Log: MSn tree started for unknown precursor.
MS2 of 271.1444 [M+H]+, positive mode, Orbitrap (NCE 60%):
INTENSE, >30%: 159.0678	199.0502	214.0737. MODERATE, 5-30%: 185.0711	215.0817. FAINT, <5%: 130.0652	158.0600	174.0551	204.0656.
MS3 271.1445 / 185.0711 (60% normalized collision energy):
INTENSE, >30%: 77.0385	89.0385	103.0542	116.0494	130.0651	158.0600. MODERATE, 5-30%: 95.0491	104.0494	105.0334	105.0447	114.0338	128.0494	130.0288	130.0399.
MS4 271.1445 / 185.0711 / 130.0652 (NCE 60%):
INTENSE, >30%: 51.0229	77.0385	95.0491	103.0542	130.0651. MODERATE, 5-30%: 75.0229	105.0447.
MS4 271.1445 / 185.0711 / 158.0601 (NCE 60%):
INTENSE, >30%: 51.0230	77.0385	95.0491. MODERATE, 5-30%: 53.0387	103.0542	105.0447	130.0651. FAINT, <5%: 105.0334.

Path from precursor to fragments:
C16H19N2O2+, minus C5H10O gives C11H9N2O+, minus C2HNO gives C9H8N+
C16H19N2O2+, minus C5H10O gives C11H9N2O+, minus CHN gives C10H8NO+
Formula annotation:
C16H18N2O2
State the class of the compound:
Quinolines and derivatives / Pyrroloquinolines
NPClassifier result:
Alkaloids; Anthranilic acid alkaloids; Acridone alkaloids
Assigned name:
Quinolactacin A
Suggested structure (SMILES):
CCC(C)C1NC(=O)c2c1n(C)c1ccccc1c2=O
